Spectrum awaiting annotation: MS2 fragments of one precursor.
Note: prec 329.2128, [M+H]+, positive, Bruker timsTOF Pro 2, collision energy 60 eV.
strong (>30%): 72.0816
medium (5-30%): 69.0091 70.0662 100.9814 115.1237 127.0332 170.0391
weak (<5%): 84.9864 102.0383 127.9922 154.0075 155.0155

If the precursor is [M+H]+, then M = 329.2128 - 1.0073 = 328.2055 Da.
22 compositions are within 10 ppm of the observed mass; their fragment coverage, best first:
C14H28N6OS +3.0 ppm, 100%
C16H29ClN4O +7.7 ppm, 98%
C12H30FN4O3P +4.8 ppm, 93%
No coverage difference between C14H28N6OS and C16H29ClN4O was observed; formula = C14H28N6OS (+3.0 ppm, RDBE 4).
Here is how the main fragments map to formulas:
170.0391 C6H8N3OS+, loss of C8H21N3
127.0332 C5H7N2S+, loss of C9H22N4O
115.1237 C6H15N2+, loss of C8H14N4OS
72.0816 C4H10N+, loss of C10H19N5OS
70.0662 C4H8N+, loss of C10H21N5OS
Which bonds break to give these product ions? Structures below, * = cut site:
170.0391 *C(=O)Nc1nnc(C(C)C)s1
127.0332 *c1nnc(C(C)C)s1
Conclusion: 3,3-bis[2-(dimethylamino)ethyl]-1-[5-(propan-2-yl)-1,3,4-thiadiazol-2-yl]urea, C14H28N6OS, CC(C)c1nnc(NC(=O)N(CCN(C)C)CCN(C)C)s1.
